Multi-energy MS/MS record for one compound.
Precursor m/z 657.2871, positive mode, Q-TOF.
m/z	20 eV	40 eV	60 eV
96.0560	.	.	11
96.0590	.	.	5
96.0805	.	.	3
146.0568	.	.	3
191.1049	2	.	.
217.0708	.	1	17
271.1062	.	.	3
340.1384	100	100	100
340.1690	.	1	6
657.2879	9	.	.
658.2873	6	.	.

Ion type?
[2M+Na]+
Major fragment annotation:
340.1384 C15H19N5NaO3+, 96.0560 C4H6N3+
Neutral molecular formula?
C15H19N5O3
Connectivity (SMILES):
COC1CC(c2ncn[nH]2)N(C(=O)c2noc3c2CCCC3)C1
